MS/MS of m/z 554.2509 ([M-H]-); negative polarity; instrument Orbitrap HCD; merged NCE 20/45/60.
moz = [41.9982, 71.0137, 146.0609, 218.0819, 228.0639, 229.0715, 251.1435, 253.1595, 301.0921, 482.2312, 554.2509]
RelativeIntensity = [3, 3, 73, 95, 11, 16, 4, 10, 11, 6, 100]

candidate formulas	C35H35F2NO3 (-0.6 ppm), C32H36F3NO4 (-2.6 ppm), C21H41F4N3O7S (-3.5 ppm), C20H42N7O7PS (-4.0 ppm); 162 CHNOPSFCl formulas within 5 ppm
formula	C32H36F3NO4
fragments	253.1595 C18H21O-; 229.0715 C11H10F3NO-; 228.0639 C11H9F3NO-; 218.0819 C12H12NO3-; 146.0609 C9H8NO-
smiles	Cc1cc(OC(CCC(F)(F)F)c2ccc(C(=O)NCCC(=O)O)cc2)cc(C)c1-c1ccc(C(C)(C)C)cc1
name	Adomeglivant
